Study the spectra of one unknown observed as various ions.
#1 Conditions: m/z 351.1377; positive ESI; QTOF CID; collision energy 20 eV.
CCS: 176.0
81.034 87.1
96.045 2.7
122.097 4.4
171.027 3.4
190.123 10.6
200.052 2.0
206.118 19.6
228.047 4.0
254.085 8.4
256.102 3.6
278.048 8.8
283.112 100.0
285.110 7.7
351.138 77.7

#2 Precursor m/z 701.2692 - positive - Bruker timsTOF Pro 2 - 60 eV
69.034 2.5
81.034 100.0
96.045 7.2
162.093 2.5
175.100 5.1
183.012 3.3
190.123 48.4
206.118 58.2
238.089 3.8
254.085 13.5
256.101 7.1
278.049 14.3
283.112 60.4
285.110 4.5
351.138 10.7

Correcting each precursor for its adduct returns 350.1304 from 351.1377 as [M+H]+, 350.1310 from 701.2692 as [2M+H]+.
FORMULA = C17H22N2O4S
FRAGMENTS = from the [M+H]+ precursor, 283.112 C13H19N2O3S+; 278.048 C13H12NO4S+; 254.085 C12H16NO3S+; 190.123 C12H16NO+; 81.034 C5H5O+
SMILES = CCN(CC)C(=O)c1cc(S(=O)(=O)NCc2ccco2)ccc1C
NAME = N,N-diethyl-5-{[(furan-2-yl)methyl]sulfamoyl}-2-methylbenzamide
